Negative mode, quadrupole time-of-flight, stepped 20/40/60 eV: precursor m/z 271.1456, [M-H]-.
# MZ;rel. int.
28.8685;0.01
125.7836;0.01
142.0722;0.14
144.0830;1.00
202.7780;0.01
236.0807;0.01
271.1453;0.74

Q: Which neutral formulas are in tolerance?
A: C16H20N2O2 (+1.5 ppm), C11H21ClN6 (+4.6 ppm), C14H25O3P (-4.6 ppm), C11H20F4N2O (+6.2 ppm); 13 CHNOPSFCl formulas within 10 ppm
Q: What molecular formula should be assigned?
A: C16H20N2O2
Q: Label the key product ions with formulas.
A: 144.0830 C10H10N-
Q: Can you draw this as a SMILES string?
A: Cc1ccc2[nH]c(C(=O)NC3CCCOC3)cc2c1C
